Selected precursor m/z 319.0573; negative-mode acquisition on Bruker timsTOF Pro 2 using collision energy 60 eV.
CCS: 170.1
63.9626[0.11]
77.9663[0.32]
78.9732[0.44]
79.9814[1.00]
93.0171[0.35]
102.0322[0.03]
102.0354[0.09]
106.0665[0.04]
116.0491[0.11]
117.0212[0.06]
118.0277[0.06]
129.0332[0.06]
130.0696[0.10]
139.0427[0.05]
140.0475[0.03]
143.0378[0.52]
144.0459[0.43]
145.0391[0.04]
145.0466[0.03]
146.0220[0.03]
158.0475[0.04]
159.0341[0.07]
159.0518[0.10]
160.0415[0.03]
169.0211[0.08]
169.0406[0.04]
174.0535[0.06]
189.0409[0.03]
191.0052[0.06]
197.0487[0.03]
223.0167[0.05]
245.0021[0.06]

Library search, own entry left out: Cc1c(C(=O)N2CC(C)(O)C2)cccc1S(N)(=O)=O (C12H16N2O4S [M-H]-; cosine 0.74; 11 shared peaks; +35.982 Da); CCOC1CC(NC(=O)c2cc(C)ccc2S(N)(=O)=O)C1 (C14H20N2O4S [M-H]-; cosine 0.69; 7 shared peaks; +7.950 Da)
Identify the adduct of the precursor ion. [M-H]-
Formulas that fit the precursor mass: C12H14F2N2O4S (+1.1 ppm), C10H16F3O6P (+2.9 ppm), C14H16Cl2F2N2 (-4.0 ppm), C9H14Cl2N8O (-6.8 ppm); 91 CHNOPSFCl formulas within 10 ppm
Chemical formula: C12H14F2N2O4S
Give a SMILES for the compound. c1(C(=O)N2CC(O)(C(F)F)C2)cccc(S(N)(=O)=O)c1C
